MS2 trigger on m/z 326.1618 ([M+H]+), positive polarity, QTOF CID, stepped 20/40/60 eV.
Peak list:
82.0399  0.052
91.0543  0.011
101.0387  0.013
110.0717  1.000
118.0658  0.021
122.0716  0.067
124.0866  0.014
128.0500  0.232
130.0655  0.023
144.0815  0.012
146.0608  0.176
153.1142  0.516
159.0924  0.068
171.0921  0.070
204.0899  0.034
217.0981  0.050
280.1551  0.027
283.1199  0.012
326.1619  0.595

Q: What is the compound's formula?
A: C17H19N5O2
Q: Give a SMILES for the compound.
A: CN(Cc1nnc2n1CCC2)C(=O)C1CC(=O)Nc2ccccc21
